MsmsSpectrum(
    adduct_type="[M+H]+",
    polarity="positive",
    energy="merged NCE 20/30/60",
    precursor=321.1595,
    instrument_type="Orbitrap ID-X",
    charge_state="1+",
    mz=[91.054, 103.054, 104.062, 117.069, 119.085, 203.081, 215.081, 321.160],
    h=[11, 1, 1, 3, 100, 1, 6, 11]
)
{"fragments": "215.081 C12H11N2O2+, 119.085 C9H11+, 117.069 C9H9+, 91.054 C7H7+", "formula": "C20H20N2O2", "smiles": "COc1cccc(-c2ccc(=O)n(Cc3cc(C)ccc3C)n2)c1"}
